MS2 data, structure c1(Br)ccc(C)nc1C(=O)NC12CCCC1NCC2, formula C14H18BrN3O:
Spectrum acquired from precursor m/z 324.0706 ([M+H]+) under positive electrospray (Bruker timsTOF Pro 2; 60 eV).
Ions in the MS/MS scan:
mz  rel. int. %  assignment
77.0405  4  C6H5+
79.0551  3  C6H7+
80.0509  4  C5H6N+
81.0712  11  C6H9+
82.0661  37  C5H8N+
90.0352  17  C6H4N+
91.0424  22  C6H5N+
91.0554  7  C7H7+
93.0707  5  C7H9+
108.0818  3  C7H10N+
110.0970  47  C7H12N+
142.9499  19
169.9605  100  C6H5BrN+
187.9716  3
196.9718  5  C7H6BrN2+
197.9554  6  C7H5BrNO+
Ion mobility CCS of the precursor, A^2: 168.7
